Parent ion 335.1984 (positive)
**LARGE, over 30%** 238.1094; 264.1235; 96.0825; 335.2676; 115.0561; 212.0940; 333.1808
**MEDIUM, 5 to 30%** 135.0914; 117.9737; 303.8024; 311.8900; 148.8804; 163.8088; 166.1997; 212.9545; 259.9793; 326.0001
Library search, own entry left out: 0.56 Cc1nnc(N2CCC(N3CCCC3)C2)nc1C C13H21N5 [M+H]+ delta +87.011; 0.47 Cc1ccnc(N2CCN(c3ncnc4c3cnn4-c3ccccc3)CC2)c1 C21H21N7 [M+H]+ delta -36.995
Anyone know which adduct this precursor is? [M+H]+
Q: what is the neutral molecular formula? C19H22N6
MS2 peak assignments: 264.1235 C15H14N5+; 238.1094 C13H12N5+; 212.0940 C11H10N5+; 96.0825 C6H10N+
Enter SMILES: c1ccc(-c2cc(N3CCC(N4CCCC4)C3)n3ncnc3n2)cc1
MS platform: Bruker timsTOF Pro 2
Collision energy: 40 eV
Collision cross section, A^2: 254.6
